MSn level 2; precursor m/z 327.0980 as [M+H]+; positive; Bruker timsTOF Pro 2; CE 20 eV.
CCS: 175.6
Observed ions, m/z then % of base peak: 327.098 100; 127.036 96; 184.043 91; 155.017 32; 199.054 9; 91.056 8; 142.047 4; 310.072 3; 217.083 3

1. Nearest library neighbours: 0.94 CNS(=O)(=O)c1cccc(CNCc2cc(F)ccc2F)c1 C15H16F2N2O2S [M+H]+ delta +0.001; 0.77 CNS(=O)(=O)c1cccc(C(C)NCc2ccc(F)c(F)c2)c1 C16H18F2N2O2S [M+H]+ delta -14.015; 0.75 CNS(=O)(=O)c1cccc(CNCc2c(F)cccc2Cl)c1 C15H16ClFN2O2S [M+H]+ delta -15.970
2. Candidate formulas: C15H16F2N2O2S (+2.0 ppm), C16H19ClO5 (-4.2 ppm), C15H19FN2OS2 (-4.8 ppm), C11H16F2N2O7 (-5.6 ppm); 77 CHNOPSFCl formulas within 10 ppm
3. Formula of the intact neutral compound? C15H16F2N2O2S
4. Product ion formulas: 310.072 C15H14F2NO2S+, 199.054 C8H11N2O2S+, 184.043 C8H10NO2S+, 155.017 C7H7O2S+, 142.047 C7H6F2N+, 127.036 C7H5F2+
5. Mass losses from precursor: H3N (ammonia) to 310.072
6. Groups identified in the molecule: secondary amine, sulfonamide, benzene ring, aryl fluoride
7. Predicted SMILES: CNS(=O)(=O)c1cccc(CNCc2c(F)cccc2F)c1
